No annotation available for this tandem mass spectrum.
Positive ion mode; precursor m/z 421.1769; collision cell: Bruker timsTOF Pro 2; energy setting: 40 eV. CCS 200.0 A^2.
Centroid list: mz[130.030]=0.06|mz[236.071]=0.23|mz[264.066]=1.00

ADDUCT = [M+H]+
FRAGMENTS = 264.066 C16H10NO3+; 236.071 C15H10NO2+; 130.030 C8H4NO+
FORMULA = C24H24N2O5
SMILES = CCOC(=O)C1CCCN(C(=O)c2cccc(CN3C(=O)c4ccccc4C3=O)c2)C1
